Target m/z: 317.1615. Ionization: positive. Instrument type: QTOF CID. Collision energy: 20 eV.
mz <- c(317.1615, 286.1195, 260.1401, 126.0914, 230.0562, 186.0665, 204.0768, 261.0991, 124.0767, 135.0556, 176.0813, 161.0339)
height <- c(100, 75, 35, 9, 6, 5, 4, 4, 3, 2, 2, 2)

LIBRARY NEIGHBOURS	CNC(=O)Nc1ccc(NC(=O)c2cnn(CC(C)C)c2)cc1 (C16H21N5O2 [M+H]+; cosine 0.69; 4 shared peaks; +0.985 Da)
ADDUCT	[M+H]+
NEUTRAL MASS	316.1535
CANDIDATE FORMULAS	C16H20N4O3 (+2.2 ppm), C14H22F2N4S (+2.8 ppm), C14H25N2O4P (-3.1 ppm), C11H21ClN8O (+4.9 ppm), C9H25FN6OS2 (+8.5 ppm); 36 CHNOPSFCl formulas within 10 ppm
FORMULA	C16H20N4O3
RDBE	9
GROUPS	amide, urea, benzene ring
SMILES	CCC(C)c1cc(C(=O)Nc2cccc(NC(=O)NC)c2)on1
